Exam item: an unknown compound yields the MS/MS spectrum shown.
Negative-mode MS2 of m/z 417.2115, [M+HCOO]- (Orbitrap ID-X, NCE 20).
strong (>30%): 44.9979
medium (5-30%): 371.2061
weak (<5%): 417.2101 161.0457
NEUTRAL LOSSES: CH2O2 (formic acid from the adduct) to 371.2061
FORMULA: C19H32O7
CLASS: Prenol lipids
SMILES: CC(=O)C=CC1C(C)CC(OC2OC(CO)C(O)C(O)C2O)CC1(C)C
